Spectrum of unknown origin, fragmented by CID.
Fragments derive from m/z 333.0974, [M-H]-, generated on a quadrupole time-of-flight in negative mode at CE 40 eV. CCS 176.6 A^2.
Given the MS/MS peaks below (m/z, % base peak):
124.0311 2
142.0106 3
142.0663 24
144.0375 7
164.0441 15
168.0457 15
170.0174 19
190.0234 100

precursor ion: C16H12F3N4O-
formula: C16H13F3N4O
smiles: Cc1c(C(F)(F)F)n[nH]c1NC(=O)Cc1cnc2ccccc2c1
name: N-[4-methyl-3-(trifluoromethyl)-1H-pyrazol-5-yl]-2-(quinolin-3-yl)acetamide
